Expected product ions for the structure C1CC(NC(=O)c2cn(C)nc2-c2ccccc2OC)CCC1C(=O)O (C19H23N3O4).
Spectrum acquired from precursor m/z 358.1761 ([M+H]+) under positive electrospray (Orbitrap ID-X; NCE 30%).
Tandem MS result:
187.0864/55 = C11H11N2O+; 189.1020/162 = C11H13N2O+; 215.0814/999 = C12H11N2O2+
